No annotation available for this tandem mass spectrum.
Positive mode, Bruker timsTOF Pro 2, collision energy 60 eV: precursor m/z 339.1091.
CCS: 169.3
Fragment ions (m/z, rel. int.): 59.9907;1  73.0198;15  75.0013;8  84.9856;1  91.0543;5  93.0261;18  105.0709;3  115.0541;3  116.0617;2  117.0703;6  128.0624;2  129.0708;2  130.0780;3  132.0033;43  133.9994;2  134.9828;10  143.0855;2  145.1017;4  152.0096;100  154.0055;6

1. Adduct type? [M+H]+
2. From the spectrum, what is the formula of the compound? C15H16F2N4OS
3. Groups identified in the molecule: urea, benzene ring
4. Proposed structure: c12ccccc1C(CNC(=O)Nc1nnc(C(F)F)s1)CCC2
5. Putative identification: 3-[5-(difluoromethyl)-1,3,4-thiadiazol-2-yl]-1-[(1,2,3,4-tetrahydronaphthalen-1-yl)methyl]urea
